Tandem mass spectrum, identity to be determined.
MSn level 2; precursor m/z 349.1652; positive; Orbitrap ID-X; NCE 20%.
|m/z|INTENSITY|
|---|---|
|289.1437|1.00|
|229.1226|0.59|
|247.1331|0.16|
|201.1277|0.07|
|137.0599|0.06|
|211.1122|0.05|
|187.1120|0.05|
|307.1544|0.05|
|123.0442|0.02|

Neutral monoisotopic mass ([M+H]+): 349.1652 - 1.0073 = 348.1579 Da
There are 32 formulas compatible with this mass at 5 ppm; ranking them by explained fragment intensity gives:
C19H24O6 +1.8 ppm, 100%
C13H25N4O5P +4.8 ppm, 98%
C10H26FN4O6P +1.5 ppm, 96%
C9H22F2N6O6 +3.0 ppm, 96%
C14H25ClN4O4 +4.3 ppm, 94%
Rather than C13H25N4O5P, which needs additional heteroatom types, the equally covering C19H24O6 is selected (+1.8 ppm, RDBE 8).
Fragment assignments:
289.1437 C17H21O4+, loss of acetic acid (C2H4O2)
247.1331 C15H19O3+, loss of C4H6O3
229.1226 C15H17O2+, loss of C4H8O4
201.1277 C14H17O+, loss of C5H8O5
137.0599 C8H9O2+, loss of C11H16O4
Spectrum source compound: o1cc(C)c2c1C(=O)C1C(OC(C)=O)CCC(C)C1(C)C2OC(C)=O, C19H24O6.
